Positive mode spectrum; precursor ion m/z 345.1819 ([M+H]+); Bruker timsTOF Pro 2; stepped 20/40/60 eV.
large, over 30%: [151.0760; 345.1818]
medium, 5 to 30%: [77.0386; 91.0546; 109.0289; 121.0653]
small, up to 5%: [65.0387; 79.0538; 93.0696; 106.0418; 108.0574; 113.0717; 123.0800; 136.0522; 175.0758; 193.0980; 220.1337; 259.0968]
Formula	C19H24N2O4
Smiles	c1c(CN2CCC(NC(=O)c3ccoc3C)C2)cc(OC)cc1OC
